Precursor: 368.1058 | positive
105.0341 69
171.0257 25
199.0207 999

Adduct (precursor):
[M+H]+
Assigned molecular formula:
C16H15F2N3O5
What's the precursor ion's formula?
C16H16F2N3O5+
Q: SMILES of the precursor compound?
o1nc(C)nc1C1COCCN1C(=O)c1ccc2c(c1C)OC(F)(F)O2
Instrument:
Bruker timsTOF Pro 2
Collision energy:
40 eV
CCS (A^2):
180.8
